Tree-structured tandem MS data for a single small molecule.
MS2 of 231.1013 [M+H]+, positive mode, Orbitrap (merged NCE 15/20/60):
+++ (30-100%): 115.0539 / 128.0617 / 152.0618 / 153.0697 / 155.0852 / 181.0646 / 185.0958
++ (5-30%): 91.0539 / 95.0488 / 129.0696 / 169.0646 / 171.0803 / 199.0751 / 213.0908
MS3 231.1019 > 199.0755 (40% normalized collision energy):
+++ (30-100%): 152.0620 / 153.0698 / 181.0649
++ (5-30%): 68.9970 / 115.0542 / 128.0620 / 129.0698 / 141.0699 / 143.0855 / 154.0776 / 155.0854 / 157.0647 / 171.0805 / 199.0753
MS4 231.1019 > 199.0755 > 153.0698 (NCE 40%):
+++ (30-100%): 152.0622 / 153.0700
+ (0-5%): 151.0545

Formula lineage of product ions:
C14H15O3+ -(CH4O)-> C13H11O2+ -(CH2O2)-> C12H9+
FORMULA: C14H14O3
CLASS: Phenylpropanoids and polyketides > Kavalactones
NP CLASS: Shikimates and Phenylpropanoids > Styrylpyrones
SMILES: C1=C(OC)CC(C=Cc2ccccc2)OC1=O
NAME: Kawain
REPORTED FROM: Piper methysticum, Piper majusculum and others
